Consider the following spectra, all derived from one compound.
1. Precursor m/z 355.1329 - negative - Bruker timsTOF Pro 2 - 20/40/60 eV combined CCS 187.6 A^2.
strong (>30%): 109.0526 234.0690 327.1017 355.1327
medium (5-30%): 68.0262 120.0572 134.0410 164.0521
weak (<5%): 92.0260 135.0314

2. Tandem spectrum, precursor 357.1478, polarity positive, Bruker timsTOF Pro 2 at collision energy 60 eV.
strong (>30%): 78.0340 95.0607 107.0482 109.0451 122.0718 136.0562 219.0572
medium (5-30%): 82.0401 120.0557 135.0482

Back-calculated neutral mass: 356.1402 from 355.1329 as [M-H]-; 356.1405 from 357.1478 as [M+H]+.
formula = C17H17FN6O2
fragments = from the [M+H]+ precursor, 219.0572 C11H8FN2O2+; 122.0718 C6H8N3+; 109.0451 C7H6F+; 82.0401 C3H4N3+; 78.0340 C5H4N+
smiles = Cc1cc(F)ccc1-n1cc(O)c(C(=O)NC2(c3nnc[nH]3)CCC2)n1
name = 1-(4-fluoro-2-methylphenyl)-4-hydroxy-N-[1-(4H-1,2,4-triazol-3-yl)cyclobutyl]-1H-pyrazole-3-carboxamide
